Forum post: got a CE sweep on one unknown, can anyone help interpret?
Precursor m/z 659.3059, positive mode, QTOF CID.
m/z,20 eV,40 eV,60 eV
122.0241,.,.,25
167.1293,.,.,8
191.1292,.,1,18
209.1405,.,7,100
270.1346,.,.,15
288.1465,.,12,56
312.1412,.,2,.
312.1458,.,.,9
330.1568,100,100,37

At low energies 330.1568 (C16H20N5O3+) dominates the spectrum; 209.1405 (C10H17N4O+) does so at high energies.
{"adduct": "[2M+H]+", "fragments": "330.1568 C16H20N5O3+; 288.1465 C14H18N5O2+; 270.1346 C14H16N5O+; 209.1405 C10H17N4O+; 191.1292 C10H15N4+; 122.0241 C6H4NO2+", "formula": "C16H19N5O3", "smiles": "CC(=O)Nc1c[nH]nc1C1CCCN(C(=O)c2cccnc2O)C1"}
